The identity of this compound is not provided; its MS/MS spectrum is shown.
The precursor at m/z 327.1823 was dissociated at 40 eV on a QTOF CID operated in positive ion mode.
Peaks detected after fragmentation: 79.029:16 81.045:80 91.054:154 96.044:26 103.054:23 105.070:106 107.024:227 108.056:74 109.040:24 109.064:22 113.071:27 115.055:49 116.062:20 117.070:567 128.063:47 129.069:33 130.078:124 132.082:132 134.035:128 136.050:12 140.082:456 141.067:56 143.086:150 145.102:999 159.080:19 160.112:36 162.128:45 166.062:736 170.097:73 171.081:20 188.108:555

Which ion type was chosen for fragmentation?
[M+H]+
Determine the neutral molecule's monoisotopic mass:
326.1743
Elemental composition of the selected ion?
C18H23N4O2+
Key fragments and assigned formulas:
188.108 C12H14NO+, 166.062 C7H8N3O2+, 145.102 C11H13+, 140.082 C6H10N3O+, 117.070 C9H9+
How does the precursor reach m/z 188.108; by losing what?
C6H9N3O
Anyone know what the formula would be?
C18H22N4O2
How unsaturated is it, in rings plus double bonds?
10
Molecular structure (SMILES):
CCC1c2ccccc2CCN1C(=O)Nc1cc(COC)ncn1
Annotated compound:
1-ethyl-N-[6-(methoxymethyl)pyrimidin-4-yl]-1,2,3,4-tetrahydroisoquinoline-2-carboxamide
